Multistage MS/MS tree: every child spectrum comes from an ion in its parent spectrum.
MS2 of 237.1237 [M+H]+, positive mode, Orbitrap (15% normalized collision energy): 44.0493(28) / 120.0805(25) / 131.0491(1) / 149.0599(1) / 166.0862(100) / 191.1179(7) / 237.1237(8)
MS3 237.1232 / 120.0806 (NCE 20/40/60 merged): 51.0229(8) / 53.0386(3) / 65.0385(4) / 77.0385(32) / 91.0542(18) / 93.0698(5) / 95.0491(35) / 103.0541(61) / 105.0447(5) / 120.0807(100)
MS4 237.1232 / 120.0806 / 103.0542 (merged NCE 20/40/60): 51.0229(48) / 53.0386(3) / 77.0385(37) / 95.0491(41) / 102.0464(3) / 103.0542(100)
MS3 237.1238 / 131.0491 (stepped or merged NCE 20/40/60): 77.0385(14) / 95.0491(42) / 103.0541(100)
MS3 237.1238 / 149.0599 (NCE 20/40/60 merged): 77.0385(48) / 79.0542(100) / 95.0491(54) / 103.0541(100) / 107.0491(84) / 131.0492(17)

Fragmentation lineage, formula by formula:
C12H17N2O3+, minus C4H7NO3 gives C8H10N+, minus H3N gives C8H7+
C12H17N2O3+, minus C3H10N2O2 gives C9H7O+
C12H17N2O3+, minus C3H8N2O gives C9H9O2+
FORMULA: C12H16N2O3
CLASS: Organic acids and derivatives > Carboxylic acids and derivatives > Amino acids, peptides, and analogues
NAME: Ala-phe
SMILES: CC(N)C(=O)NC(Cc1ccccc1)C(=O)O
